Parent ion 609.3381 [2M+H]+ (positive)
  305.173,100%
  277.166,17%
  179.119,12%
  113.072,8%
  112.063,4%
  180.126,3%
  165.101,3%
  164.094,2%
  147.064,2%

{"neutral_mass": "304.1648", "formula": "C14H20N6O2", "precursor_ion": "C28H41N12O4+", "fragments": "305.173 C14H21N6O2+; 113.072 C5H9N2O+", "smiles": "Cn1cc(OC2CCCC2NC(=O)Cc2cnnn2C)cn1", "name": "2-(1-methyl-1H-1,2,3-triazol-5-yl)-N-[(1S,2R)-2-[(1-methyl-1H-pyrazol-4-yl)oxy]cyclopentyl]acetamide", "instrument": "Bruker timsTOF Pro 2", "collision_energy": "stepped 20/40/60 eV", "ccs": "233.6"}
